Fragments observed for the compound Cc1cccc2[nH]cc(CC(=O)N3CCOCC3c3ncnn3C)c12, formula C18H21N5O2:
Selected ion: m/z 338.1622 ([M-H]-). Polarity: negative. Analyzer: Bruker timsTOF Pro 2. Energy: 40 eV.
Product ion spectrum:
```text
82.0414(13)
123.0671(2)
129.0572(3)
135.0666(2)
137.0826(26)
142.0659(44)
144.0812(100)
170.0601(5)
188.0712(5)
```
Collision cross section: 174.5
